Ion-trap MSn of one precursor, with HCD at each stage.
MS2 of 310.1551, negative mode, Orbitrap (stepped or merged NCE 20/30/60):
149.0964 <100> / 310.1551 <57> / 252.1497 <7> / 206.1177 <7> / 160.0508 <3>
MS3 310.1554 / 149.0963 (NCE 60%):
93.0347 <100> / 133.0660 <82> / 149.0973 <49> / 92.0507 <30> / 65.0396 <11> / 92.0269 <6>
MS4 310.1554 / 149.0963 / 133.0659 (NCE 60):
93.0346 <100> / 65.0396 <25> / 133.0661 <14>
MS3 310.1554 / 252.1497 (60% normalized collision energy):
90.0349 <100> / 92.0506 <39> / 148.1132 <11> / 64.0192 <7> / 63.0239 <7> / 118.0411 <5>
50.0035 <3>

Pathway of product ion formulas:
C18H20N3O2-, minus C8H7N3O gives C10H13O-, minus CH4 gives C9H9O-
C18H20N3O2-, minus C2H2O2 gives C16H18N3-
{"adduct": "[M-H]-", "formula": "C18H21N3O2", "smiles": "CC(C)(C)c1ccccc1OCC(=O)NN=Cc1ccncc1"}
